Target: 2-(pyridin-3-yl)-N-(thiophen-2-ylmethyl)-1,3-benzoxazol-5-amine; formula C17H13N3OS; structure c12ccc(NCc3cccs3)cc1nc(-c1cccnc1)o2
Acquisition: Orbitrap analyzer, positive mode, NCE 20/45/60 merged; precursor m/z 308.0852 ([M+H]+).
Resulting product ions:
53.0383;28
79.0412;30
97.0103;1000
105.0443;43
107.0361;66
211.0740;357
308.0850;440
